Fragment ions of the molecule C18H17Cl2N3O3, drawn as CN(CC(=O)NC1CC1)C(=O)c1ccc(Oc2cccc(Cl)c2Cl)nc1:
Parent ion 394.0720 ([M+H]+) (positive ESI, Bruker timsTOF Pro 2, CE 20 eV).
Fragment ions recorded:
394.073 130 C18H18Cl2N3O3+
337.015 719 C15H11Cl2N2O3+
309.020 109 C14H11Cl2N2O2+
265.978 999 C12H6Cl2NO2+
CCS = 196.0
